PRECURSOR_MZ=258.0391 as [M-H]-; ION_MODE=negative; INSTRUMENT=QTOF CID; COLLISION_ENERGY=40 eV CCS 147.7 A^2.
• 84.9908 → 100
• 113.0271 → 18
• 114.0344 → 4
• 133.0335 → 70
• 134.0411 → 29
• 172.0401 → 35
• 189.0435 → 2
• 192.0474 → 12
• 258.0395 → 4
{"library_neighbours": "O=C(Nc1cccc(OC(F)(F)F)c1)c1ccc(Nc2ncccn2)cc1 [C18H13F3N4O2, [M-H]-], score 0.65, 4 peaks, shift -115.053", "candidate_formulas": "C7H14ClNO7 (+1.9 ppm), C11H8F3NO3 (+2.9 ppm), C8H13Cl2F2N3 (+3.5 ppm), C7H15FNO4PS (+7.8 ppm), C6H15ClN3O4P (-9.6 ppm); 28 CHNOPSFCl formulas within 10 ppm", "formula": "C11H8F3NO3", "fragments": "172.0401 C10H6NO2-; 113.0271 C8H3N-; 84.9908 CF3O-", "smiles": "c1ccc2[nH]c(C(=O)OC)cc2c1OC(F)(F)F"}
